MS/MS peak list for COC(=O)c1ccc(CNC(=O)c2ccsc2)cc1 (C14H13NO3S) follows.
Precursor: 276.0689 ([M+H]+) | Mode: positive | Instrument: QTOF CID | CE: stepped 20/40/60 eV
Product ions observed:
77.0389:11 78.0465:8 89.0388:4 90.0467:11 91.0544:13 106.0414:2 110.9903:13 118.0417:6 121.0652:83 149.0602:100 244.0425:7 276.0695:18
CCS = 167.3
